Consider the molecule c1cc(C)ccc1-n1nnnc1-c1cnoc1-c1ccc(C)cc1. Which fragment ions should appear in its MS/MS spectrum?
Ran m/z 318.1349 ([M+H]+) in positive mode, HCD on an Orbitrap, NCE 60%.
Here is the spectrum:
65.0382 Th / 11.3, 79.0538 Th / 20.4, 81.0331 Th / 13.5, 91.0538 Th / 95.4, 103.0539 Th / 9.8,
106.0648 Th / 19.0, 109.0644 Th / 29.2, 116.0491 Th / 18.9, 118.0648 Th / 29.7, 119.0488 Th / 100.0,
119.0599 Th / 37.7, 130.0649 Th / 9.6, 143.0601 Th / 29.6, 145.0758 Th / 26.1, 169.0634 Th / 12.5,
170.0712 Th / 67.7, 173.0710 Th / 15.4, 220.1001 Th / 11.8, 246.1033 Th / 6.9, 274.0984 Th / 8.3
